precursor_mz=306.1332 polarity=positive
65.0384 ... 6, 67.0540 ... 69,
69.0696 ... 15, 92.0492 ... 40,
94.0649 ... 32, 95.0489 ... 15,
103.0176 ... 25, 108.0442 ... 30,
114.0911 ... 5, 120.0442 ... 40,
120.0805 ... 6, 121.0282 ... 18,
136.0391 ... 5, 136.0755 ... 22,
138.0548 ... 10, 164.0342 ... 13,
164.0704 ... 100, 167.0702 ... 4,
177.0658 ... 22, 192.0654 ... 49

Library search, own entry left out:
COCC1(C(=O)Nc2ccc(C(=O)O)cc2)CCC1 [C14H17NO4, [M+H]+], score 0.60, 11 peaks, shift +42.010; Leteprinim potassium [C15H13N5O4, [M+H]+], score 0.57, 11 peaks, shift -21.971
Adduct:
[M+H]+
What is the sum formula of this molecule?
C16H19NO5
What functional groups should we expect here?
carboxylic acid, ester, amide, benzene ring
Proposed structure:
C(C)OC(=O)c1ccc(NC(=O)C2CCC(C(=O)O)C2)cc1
MS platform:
Orbitrap ID-X
Which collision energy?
NCE 60%
